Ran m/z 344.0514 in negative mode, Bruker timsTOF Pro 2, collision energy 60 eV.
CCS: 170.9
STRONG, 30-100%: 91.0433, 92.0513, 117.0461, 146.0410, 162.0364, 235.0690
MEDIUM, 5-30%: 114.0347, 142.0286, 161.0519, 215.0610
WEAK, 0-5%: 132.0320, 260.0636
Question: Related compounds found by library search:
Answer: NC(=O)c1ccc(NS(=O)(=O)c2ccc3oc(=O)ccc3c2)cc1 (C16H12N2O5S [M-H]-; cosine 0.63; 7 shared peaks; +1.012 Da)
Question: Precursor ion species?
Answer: [M-H]-
Question: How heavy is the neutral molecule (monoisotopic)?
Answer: 345.0583
Question: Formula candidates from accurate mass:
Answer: C10H17ClF5NO2S (-0.6 ppm), C16H12FN3O3S (+1.0 ppm), C13H16ClF4NOS (+2.8 ppm), C13H22Cl2FNS2 (+9.3 ppm); 105 CHNOPSFCl formulas within 10 ppm
Question: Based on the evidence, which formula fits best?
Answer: C16H12FN3O3S
Question: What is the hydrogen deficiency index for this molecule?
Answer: 12
Question: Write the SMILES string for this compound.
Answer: NC(=O)c1ccccc1NS(=O)(=O)c1ccc(F)c2ncccc12
